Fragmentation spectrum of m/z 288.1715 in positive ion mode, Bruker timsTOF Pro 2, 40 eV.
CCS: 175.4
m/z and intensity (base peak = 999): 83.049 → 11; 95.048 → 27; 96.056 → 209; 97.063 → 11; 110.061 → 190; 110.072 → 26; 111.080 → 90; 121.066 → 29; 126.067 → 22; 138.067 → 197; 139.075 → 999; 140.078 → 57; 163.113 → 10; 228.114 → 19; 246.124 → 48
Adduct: [M+H]+
Formula: C16H21N3O2
Smiles: O(Cc1nnc2n1CCOC2)c1cc(C)ccc1C(C)C
